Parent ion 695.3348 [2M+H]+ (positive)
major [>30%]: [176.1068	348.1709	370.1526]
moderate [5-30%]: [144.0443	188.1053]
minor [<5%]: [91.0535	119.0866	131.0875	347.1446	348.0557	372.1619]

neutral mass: 347.1634
formula: C21H21N3O2
fragments: 348.1709 C21H22N3O2+, 176.1068 C11H14NO+, 144.0443 C9H6NO+
smiles: Cc1ccc(C(=O)NCC2CC(=O)N(C)C2c2ccccc2)cc1C#N
instrument: Bruker timsTOF Pro 2
collision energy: stepped 20/40/60 eV
ccs: 265.6
